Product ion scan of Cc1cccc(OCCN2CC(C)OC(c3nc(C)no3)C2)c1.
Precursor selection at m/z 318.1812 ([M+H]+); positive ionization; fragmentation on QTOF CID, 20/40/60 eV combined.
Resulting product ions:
83.024 3 C3H3N2O+
84.081 2 C5H10N+
91.055 7 C7H7+
98.097 9 C6H12N+
105.071 2 C8H9+
126.092 12 C7H12NO+
135.081 4 C9H11O+
204.139 9 C13H18NO+
206.155 5 C13H20NO+
210.125 49 C10H16N3O2+
234.150 15 C14H20NO2+
318.182 100 C17H24N3O3+
CCS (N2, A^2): 182.7
